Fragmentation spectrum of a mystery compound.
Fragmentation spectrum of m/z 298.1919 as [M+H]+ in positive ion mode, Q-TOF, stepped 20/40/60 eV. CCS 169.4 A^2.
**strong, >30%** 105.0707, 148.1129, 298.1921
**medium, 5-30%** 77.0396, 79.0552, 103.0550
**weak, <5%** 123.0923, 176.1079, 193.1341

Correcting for [M+H]+, the parent compound comes out at 298.1919 - 1.0073 = 297.1846 Da.
Got 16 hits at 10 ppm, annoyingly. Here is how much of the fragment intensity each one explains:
C18H23N3O +1.7 ppm, 100%
C15H24FN3O2 -2.1 ppm, 100%
C11H20FN9 +6.9 ppm, 100%
C18H23N3O or C11H20FN9? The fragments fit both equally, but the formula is C18H23N3O (+1.7 ppm, RDBE 9).
MS2 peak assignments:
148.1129 C10H14N+, loss of C8H10N2O
105.0707 C8H9+, loss of C10H15N3O
103.0550 C8H7+, loss of C10H17N3O
79.0552 C6H7+, loss of C12H17N3O
77.0396 C6H5+, loss of C12H19N3O; phenyl
Likely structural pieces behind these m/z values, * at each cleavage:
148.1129 *CN(C)CCc1ccccc1
105.0707 *CCc1ccccc1
103.0550 *CCc1ccccc1
79.0552 *c1ccccc1
Final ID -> CN(CCc1ccccc1)CC(=O)NCCc1ccccn1 | C18H23N3O
